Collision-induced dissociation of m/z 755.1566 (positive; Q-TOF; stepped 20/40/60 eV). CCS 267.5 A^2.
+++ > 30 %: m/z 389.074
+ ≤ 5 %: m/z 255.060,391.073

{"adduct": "[2M+Na]+", "formula": "C20H15FN2O2S", "rdbe": "14"}
